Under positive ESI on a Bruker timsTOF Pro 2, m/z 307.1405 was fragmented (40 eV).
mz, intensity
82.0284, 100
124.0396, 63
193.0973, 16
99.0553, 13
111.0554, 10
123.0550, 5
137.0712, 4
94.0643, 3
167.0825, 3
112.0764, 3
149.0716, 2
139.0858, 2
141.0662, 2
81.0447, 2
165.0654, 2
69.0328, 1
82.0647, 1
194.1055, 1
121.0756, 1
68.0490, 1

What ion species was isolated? [M+H]+
State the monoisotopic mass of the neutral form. 306.1328
Formula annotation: C14H18N4O4
Which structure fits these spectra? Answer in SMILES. Cc1noc(C)c1C(=O)NC1COCC1Oc1cnn(C)c1
What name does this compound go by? 3,5-dimethyl-N-[(3S,4S)-4-[(1-methyl-1H-pyrazol-4-yl)oxy]oxolan-3-yl]-1,2-oxazole-4-carboxamide
